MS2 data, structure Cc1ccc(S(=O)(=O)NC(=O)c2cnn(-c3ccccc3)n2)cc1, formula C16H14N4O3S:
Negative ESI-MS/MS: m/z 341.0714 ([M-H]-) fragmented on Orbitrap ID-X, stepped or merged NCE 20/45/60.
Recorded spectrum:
strong (>30%): 92.050 117.045 170.028 [C7H8NO2S-] 341.071 [C16H13N4O3S-]
medium (5-30%): 106.066 144.056 [C8H6N3-]
weak (<5%): 41.014 79.981 [H2NO2S-]
